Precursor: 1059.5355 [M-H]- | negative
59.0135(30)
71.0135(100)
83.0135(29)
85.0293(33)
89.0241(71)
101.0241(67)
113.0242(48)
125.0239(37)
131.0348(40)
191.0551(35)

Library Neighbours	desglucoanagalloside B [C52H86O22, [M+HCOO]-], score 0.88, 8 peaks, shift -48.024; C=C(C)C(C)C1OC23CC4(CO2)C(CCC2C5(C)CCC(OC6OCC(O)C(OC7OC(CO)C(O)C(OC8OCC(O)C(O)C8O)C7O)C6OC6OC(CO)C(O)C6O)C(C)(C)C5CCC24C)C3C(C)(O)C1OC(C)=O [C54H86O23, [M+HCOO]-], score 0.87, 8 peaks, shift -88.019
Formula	C52H84O22
Class	Prenol lipids / Terpene glycosides
Np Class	Terpenoids; Triterpenoids; Oleanane triterpenoids
Smiles	CC1(C)CCC2(C(=O)O)C(O)CC3(C)C(=CCC4C5(C)CCC(OC6OC(COC7OCC(O)C(O)C7OC7OCC(O)C(O)C7O)C(O)C(O)C6OC6OC(CO)C(O)C(O)C6O)C(C)(C)C5CCC43C)C2C1
Main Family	Fabaceae
Instrument	Orbitrap ID-X
Collision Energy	stepped or merged NCE 20/45/60
